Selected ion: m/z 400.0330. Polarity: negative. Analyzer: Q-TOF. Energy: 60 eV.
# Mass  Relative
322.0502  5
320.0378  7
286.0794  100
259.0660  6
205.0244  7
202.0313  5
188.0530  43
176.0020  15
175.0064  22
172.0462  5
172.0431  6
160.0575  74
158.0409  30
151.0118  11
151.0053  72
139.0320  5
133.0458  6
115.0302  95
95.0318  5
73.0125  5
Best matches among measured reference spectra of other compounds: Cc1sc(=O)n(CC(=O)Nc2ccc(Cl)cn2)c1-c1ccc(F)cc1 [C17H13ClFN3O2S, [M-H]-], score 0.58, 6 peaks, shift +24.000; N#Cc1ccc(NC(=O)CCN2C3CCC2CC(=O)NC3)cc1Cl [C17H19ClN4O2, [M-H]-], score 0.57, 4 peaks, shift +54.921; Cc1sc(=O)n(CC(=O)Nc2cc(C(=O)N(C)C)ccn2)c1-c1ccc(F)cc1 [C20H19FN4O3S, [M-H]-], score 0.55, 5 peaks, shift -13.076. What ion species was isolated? [M-H]-. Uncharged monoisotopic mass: 401.0401. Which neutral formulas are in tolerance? C19H13ClFN3O2S (+0.4 ppm), C12H18ClF5NO2PS (-0.4 ppm), C14H14Cl2FN7S (+2.6 ppm), C23H10F2NO2P (-3.6 ppm), C12H12N5O9P (+7.5 ppm); 222 CHNOPSFCl formulas within 10 ppm. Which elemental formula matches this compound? C19H13ClFN3O2S. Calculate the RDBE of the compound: 14. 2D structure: Cc1sc(=O)n(CC(=O)Nc2ccc(C#N)c(Cl)c2)c1-c1ccc(F)cc1.
